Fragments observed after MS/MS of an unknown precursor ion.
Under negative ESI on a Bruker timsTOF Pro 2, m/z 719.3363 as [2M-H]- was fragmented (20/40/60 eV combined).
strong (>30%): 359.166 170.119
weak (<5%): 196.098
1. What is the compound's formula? C16H28N2O5S
2. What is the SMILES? CC(NC(=O)NCC1CCCCS1(=O)=O)C1CC(C(=O)O)C1(C)C
